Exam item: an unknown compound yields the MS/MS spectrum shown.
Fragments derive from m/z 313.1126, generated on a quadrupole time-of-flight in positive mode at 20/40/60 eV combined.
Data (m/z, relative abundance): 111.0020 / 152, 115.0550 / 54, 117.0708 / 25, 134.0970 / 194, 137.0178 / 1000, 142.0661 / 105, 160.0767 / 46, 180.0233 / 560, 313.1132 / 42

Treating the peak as [M+H]+ leaves a neutral of 313.1126 - 1.0073 = 312.1053 Da.
My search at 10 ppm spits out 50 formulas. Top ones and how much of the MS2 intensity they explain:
C13H17FN4O2S -1.0 ppm, 100%
C16H16N4OS +2.7 ppm, 100%
C13H14F2N4O3 +6.2 ppm, 100%
C9H13FN10S +7.6 ppm, 100%
C13H20N4OS2 -8.1 ppm, 100%
Explained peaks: C16H16N4OS ties C13H14F2N4O3. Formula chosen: C16H16N4OS (+2.7 ppm, RDBE 11).
Fragments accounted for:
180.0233 C7H6N3OS+, loss of C9H11N
160.0767 C10H10NO+, loss of C6H7N3S
142.0661 C10H8N+, loss of C6H9N3OS
137.0178 C6H5N2S+, loss of C10H12N2O
134.0970 C9H12N+, loss of C7H5N3OS
115.0550 C9H7+, loss of C7H10N4OS
Fragment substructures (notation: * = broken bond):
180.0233 *C(=O)NCc1cn2ccsc2n1
160.0767 *C(=O)N1CCc2ccccc2C1
137.0178 *Cc1cn2ccsc2n1
134.0970 *N1CCc2ccccc2C1
Output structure O=C(NCc1cn2ccsc2n1)N1CCc2ccccc2C1, formula C16H16N4OS.
